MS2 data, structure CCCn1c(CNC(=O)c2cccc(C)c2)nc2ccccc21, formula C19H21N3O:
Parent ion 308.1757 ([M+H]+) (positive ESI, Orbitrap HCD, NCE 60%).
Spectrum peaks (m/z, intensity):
30-100%	119.0492, 173.1075
5-30%	91.0542, 109.0647, 119.0596, 131.0604, 132.0682, 132.0807, 133.0760, 145.0760, 158.0839
0-5%	65.0386
